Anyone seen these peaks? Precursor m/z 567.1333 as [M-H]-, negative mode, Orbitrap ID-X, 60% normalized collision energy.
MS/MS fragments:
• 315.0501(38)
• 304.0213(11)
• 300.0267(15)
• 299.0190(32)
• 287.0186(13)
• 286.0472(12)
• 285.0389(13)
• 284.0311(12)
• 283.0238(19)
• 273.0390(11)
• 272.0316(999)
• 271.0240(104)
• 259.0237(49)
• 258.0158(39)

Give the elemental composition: C25H28O15
Class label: Benzopyrans / 1-benzopyrans
Inferred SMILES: COc1cc2c(=O)c3c(O)c(C4OC(COC5OCC(O)(CO)C5O)C(O)C(O)C4O)c(O)cc3oc2cc1O
Compound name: Polygalaxanthone III
